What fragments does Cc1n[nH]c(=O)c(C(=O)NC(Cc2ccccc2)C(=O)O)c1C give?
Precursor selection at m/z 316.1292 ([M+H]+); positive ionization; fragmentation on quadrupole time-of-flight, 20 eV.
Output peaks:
120.0818 (3), 151.0515 (18), 252.1141 (34), 270.1250 (100)
Ion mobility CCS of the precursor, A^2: 248.8
